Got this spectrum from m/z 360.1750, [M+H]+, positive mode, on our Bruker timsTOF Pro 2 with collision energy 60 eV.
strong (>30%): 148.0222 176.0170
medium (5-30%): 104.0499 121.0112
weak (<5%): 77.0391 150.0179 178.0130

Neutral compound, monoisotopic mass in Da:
359.1667
Any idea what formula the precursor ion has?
C19H26N3O2S+
Fragmentation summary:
176.0170 C9H6NOS+; 148.0222 C8H6NS+
Fragment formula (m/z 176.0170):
C9H6NOS+
Fragment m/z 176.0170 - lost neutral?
C10H20N2O
Substructure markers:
77.0391 = phenyl
Give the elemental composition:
C19H25N3O2S
Rings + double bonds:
9
Structural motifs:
amide, tertiary amine, benzene ring, piperidine
SMILES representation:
Cc1ccc2snc(C(=O)N3CCC(N4CCCOCC4)CC3)c2c1
